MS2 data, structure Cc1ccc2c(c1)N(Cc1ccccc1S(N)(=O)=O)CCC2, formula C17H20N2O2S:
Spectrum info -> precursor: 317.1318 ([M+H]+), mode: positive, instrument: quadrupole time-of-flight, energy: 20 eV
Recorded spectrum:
> m/z=146.097 y=185 assignment=C10H12N+
> m/z=147.105 y=907 assignment=C10H13N+
> m/z=162.092 y=41
> m/z=208.113 y=86 assignment=C15H14N+
> m/z=221.121 y=41 assignment=C16H15N+
> m/z=236.144 y=79 assignment=C17H18N+
> m/z=300.107 y=211 assignment=C17H18NO2S+
> m/z=317.133 y=999 assignment=C17H21N2O2S+
Collision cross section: 168.4
